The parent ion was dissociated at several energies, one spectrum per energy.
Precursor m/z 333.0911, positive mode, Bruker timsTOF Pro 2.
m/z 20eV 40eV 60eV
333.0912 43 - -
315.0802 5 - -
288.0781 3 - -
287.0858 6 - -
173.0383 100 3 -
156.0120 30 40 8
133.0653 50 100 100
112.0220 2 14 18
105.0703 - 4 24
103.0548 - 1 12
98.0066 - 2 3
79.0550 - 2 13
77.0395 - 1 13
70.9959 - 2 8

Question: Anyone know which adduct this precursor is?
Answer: [M+H]+
Question: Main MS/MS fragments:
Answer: 156.0120 C6H6NO2S+, 133.0653 C9H9O+, 112.0220 C5H6NS+, 105.0703 C8H9+, 103.0548 C8H7+, 79.0550 C6H7+, 77.0395 C6H5+
Question: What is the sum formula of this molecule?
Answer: C16H16N2O4S
Question: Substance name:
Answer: 2-(2-{[2-(2,3-dihydro-1-benzofuran-5-yl)acetamido]methyl}-1,3-thiazol-4-yl)acetic acid
Question: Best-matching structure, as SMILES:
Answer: O=C(O)Cc1csc(CNC(=O)Cc2ccc3c(c2)CCO3)n1
